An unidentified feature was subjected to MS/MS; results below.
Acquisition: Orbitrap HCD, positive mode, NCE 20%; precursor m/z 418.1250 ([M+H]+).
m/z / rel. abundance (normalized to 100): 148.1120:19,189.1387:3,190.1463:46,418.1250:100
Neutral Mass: 417.1181
Formula: C20H23N3O3S2
Rdbe: 11
Groups: aniline nitrogen; sulfonamide; benzene ring; piperazine; thiophene
Name: 1-(2,4-DIMETHYLPHENYL)-4-{[4-(3-METHYL-1,2-OXAZOL-5-YL)THIOPHEN-2-YL]SULFONYL}PIPERAZINE
Smiles: Cc1ccc(N2CCN(S(=O)(=O)c3cc(-c4cc(C)no4)cs3)CC2)c(C)c1
